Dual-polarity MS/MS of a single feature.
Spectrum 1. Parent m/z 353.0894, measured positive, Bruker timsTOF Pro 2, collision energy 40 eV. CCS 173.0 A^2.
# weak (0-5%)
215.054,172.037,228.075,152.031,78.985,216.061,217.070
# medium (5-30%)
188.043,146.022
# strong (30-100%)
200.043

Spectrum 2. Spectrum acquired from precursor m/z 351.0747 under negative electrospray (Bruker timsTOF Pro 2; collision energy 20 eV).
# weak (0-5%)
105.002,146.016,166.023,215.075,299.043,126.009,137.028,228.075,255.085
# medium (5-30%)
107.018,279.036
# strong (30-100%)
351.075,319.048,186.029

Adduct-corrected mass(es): 352.0821 from 353.0894 as [M+H]+; 352.0820 from 351.0747 as [M-H]-.
formula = C12H15F3N4O3S
fragments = from the [M-H]- precursor, 319.048 C11H10F3N4O2S-, 279.036 C11H8FN4O2S-, 186.029 C7H3F3N3-, 105.002 C3H5O2S-
smiles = COC(C)CS(=O)(=O)NCc1nnc2ccc(C(F)(F)F)cn12
